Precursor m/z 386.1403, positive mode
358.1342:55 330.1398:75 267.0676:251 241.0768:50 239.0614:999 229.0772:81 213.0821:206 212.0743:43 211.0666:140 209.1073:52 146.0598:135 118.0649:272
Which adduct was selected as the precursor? [M+H]+. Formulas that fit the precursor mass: C12H22F2N5O5P (+0.9 ppm), C14H17F6N5O (-1.8 ppm), C22H16FN5O (-2.2 ppm), C13H27N3O6S2 (-2.9 ppm); 54 CHNOPSFCl formulas within 5 ppm. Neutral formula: C22H16FN5O. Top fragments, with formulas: 267.0676 C14H8FN4O+; 146.0598 C9H8NO+; 118.0649 C8H8N+. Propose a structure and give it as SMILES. c1ccc(-c2c(C(=O)N3CCc4ccccc43)nnn2-c2ccccc2F)nc1. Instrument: Orbitrap ID-X. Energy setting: 30% (normalized).
